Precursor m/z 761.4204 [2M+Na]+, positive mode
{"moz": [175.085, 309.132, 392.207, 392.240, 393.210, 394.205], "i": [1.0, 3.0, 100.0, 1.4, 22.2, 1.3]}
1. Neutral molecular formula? C20H27N5O2
2. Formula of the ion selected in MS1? C40H54N10NaO4+
3. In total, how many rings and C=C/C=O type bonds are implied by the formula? 10
4. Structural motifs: amide, secondary amine, benzene ring, piperidine, morpholine
5. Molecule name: 5,5-dimethyl-2-phenyl-4-[1-(piperidin-4-yl)-1H-1,2,3-triazole-4-carbonyl]morpholine
6. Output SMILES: CC1(C)COC(c2ccccc2)CN1C(=O)c1cn(C2CCNCC2)nn1
7. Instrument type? Bruker timsTOF Pro 2
8. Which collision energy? 60 eV
9. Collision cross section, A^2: 287.9
